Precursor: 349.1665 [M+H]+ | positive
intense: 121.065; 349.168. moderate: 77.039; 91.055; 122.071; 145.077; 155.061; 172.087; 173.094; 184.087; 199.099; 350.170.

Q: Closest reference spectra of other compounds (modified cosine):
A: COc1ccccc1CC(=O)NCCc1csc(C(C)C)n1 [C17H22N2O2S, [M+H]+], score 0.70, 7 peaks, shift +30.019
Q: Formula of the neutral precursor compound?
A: C20H20N4O2
Q: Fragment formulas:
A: 199.099 C11H11N4+, 172.087 C10H10N3+, 155.061 C10H7N2+, 121.065 C8H9O+, 91.055 C7H7+
Q: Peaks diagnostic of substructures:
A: 91.055 = benzyl/tropylium, 77.039 = phenyl
Q: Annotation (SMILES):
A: n1cccc(C2c3[nH]cnc3CCN2C(=O)C(OC)c2ccccc2)c1
Q: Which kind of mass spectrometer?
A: Bruker timsTOF Pro 2
Q: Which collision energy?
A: stepped 20/40/60 eV
Q: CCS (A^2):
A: 182.2
